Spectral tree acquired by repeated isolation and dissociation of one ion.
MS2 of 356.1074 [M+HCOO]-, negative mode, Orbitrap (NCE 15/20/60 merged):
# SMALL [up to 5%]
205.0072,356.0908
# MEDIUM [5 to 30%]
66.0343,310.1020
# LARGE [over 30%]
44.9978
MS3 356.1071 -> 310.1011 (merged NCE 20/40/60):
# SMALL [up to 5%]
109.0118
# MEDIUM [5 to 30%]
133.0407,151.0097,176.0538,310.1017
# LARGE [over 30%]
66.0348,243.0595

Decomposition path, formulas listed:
C18H18N3O3S- -(CH2O2)-> C17H16N3OS-
Formula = C17H17N3OS
Smiles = O=C(CC(c1ccsc1)n1cccc1)NCc1ccccn1
Name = EiM08-39258
